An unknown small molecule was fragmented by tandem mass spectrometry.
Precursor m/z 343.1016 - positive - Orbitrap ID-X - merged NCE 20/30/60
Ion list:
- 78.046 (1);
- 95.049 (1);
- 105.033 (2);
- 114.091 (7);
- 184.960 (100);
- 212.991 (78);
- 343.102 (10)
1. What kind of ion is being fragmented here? [M+H]+
2. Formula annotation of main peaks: 212.991 C9H10BrO+, 184.960 C7H6BrO+, 114.091 C6H12NO+
3. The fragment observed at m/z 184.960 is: C7H6BrO+
4. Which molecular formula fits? C15H23BrN2O2
5. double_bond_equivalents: 5
6. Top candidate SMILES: CCOc1ccc(CNCCN2CCOCC2)cc1Br
